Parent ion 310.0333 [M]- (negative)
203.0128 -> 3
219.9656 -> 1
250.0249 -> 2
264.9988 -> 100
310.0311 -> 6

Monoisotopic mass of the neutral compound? 310.0334. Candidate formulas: C11H12F2O6S (+1.6 ppm), C14H14O4S2 (-1.9 ppm), C12H8F2N4O2S (-2.7 ppm), C12H14ClF2O3P (-3.1 ppm); 40 CHNOPSFCl formulas within 5 ppm. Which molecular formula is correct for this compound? C14H14O4S2. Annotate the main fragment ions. 264.9988 C12H9O3S2-. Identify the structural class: Benzenoids > Naphthalenes > Naphthoquinones. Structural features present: ketone, alcohol, thioether, benzene ring. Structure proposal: O=C1C(SCCO)=C(SCCO)C(=O)c2ccccc21. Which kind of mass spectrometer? Orbitrap ID-X. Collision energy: NCE 20.
